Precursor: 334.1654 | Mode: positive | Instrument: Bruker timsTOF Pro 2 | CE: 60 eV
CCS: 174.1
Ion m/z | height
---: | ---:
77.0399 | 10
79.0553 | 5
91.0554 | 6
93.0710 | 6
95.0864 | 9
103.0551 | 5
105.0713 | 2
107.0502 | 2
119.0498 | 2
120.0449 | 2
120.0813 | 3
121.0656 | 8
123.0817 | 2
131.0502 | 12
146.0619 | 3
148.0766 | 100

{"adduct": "[M+H]+", "neutral_mass": "333.1576", "candidate_formulas": "C13H26F3NO3S (-1.3 ppm), C18H23NO5 (+1.5 ppm), C11H26ClF2N5S (+4.7 ppm); 37 CHNOPSFCl formulas within 10 ppm", "formula": "C18H23NO5", "diagnostic_ions": "91.0554 = benzyl/tropylium; 77.0399 = phenyl", "groups": "carboxylic acid, amide, benzene ring", "smiles": "O=C(O)C1c2ccccc2OCCN1C(=O)CCC1CCOCC1", "name": "4-[3-(oxan-4-yl)propanoyl]-2,3,4,5-tetrahydro-1,4-benzoxazepine-5-carboxylic acid"}
